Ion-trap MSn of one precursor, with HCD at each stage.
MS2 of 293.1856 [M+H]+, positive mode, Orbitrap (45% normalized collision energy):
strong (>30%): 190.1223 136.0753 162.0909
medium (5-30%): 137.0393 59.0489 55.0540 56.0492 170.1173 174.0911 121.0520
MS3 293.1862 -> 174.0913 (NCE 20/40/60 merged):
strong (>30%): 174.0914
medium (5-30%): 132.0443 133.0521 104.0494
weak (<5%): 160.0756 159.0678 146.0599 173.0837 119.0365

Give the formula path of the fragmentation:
C16H25N2O3+ -(C5H13NO2)-> C11H12NO+
Formula: C16H24N2O3. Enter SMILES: C1CC(NC(=O)C(C)OC)CCN1c1ccccc1OC.
